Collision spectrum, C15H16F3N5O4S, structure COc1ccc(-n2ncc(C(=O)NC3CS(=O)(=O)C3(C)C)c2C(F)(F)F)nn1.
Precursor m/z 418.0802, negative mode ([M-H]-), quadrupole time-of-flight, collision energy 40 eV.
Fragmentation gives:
158.024 9
173.047 13
193.033 14
216.039 15
223.044 30
225.016 12
243.050 100
268.045 16
Collision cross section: 195.4
